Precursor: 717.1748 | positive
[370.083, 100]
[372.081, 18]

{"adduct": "[2M+Na]+", "neutral_mass": "347.0924", "formula": "C18H18ClNO4", "instrument": "Bruker timsTOF Pro 2", "collision_energy": "20 eV", "ccs": "249.3"}
